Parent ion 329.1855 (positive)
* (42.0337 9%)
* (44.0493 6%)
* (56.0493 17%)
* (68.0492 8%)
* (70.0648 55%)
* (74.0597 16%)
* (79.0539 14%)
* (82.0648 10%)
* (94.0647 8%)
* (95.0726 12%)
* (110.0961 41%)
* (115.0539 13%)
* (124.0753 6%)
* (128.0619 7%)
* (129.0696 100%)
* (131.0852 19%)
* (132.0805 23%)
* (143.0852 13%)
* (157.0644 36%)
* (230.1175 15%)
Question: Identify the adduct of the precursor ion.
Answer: [M+H]+
Question: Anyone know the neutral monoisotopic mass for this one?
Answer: 328.1787
Question: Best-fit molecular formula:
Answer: C19H24N2O3
Question: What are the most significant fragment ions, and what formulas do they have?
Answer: 157.0644 C11H9O+; 132.0805 C9H10N+; 131.0852 C10H11+; 129.0696 C10H9+; 110.0961 C7H12N+; 74.0597 C3H8NO+; 70.0648 C4H8N+; 56.0493 C3H6N+
Question: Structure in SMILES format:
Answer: CN(CC(O)CN1C(=O)CC2(CCc3ccccc32)C1=O)C1CC1
Question: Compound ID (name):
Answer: 1'-{3-[cyclopropyl(methyl)amino]-2-hydroxypropyl}-2,3-dihydrospiro[indene-1,3'-pyrrolidine]-2',5'-dione
Question: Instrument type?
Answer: Orbitrap ID-X
Question: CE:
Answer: NCE 60
